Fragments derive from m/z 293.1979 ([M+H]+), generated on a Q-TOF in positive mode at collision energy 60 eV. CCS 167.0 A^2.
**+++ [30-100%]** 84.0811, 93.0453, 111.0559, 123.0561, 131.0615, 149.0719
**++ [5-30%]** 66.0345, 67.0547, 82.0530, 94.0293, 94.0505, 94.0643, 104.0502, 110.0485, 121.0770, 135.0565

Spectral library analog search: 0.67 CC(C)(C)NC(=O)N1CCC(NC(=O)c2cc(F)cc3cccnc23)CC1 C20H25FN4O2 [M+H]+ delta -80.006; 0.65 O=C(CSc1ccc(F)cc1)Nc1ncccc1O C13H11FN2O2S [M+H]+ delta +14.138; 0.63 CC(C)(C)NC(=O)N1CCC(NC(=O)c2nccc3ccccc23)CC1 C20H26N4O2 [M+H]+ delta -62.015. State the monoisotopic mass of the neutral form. 292.1899. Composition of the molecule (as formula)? C15H24N4O2. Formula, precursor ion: C15H25N4O2+. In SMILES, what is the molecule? CCNC(=O)N1CCC(Nc2cccc(OCC)n2)CC1.
